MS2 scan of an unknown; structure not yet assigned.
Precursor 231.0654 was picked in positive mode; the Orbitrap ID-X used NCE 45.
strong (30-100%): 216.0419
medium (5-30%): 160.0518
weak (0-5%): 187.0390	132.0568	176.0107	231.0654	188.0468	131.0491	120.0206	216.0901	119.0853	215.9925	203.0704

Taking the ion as [M+H]+, the neutral mass is 231.0654 - 1.0073 = 230.0581 Da.
There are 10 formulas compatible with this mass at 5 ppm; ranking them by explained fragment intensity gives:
C13H10O4 +0.9 ppm, 99%
C11H12F2OS +1.9 ppm, 94%
C5H12ClFN4O3 -0.3 ppm, 90%
C6H10N6O2S -2.0 ppm, 85%
On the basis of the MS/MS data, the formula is C13H10O4 (+0.9 ppm; 9 rings and double bonds).
Candidate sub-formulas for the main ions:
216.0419 C12H8O4+, loss of a methyl radical (CH3)
187.0390 C11H7O3+, loss of C2H4O
Assign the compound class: Organoheterocyclic compounds > Benzopyrans > 1-benzopyrans
Reported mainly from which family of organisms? Apiaceae
The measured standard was Visnagin (C13H10O4), SMILES COc1c2ccoc2cc2oc(C)cc(=O)c12.
